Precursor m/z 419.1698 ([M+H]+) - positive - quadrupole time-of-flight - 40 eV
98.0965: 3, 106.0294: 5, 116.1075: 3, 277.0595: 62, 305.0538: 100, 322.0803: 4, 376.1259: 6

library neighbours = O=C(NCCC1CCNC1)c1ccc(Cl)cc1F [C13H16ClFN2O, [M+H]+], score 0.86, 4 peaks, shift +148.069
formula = C21H21F3N4O2
fragments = 376.1259 C19H17F3N3O2+; 322.0803 C15H11F3N3O2+; 305.0538 C15H8F3N2O2+; 277.0595 C14H8F3N2O+
groups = amide, tertiary amine, benzene ring, pyridine, trifluoromethyl
smiles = Cc1noc2nc(-c3cccc(C(F)(F)F)c3)cc(C(=O)N3CC(CN(C)C)C3)c12
